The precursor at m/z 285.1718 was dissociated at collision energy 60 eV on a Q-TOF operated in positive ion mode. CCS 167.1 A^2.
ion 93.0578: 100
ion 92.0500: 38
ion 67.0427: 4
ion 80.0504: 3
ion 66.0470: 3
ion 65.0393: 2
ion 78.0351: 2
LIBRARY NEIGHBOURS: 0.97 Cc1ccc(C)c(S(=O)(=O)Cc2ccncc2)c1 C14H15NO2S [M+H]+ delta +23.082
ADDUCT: [M+H]+
NEUTRAL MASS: 284.1637
FORMULA: C16H20N4O
FRAGMENTS: 93.0578 C6H7N+, 92.0500 C6H6N+
GROUPS: nitrile; pyridine; pyrazole
SMILES: CC(C)(C)c1nn(Cc2cccnc2)c(O)c1CCC#N
